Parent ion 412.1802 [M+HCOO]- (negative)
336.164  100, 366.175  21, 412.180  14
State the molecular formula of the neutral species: C19H29NO4S. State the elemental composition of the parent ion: C20H30NO6S-. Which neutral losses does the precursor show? CH2O2 (formic acid from the adduct) to 366.175. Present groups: amide, sulfone, alcohol, benzene ring. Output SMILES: C(=O)(CC(C)C1CCCCC1)NCc1ccc(S(=O)(=O)CCO)cc1. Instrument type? Bruker timsTOF Pro 2. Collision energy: 20 eV. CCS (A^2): 196.1.
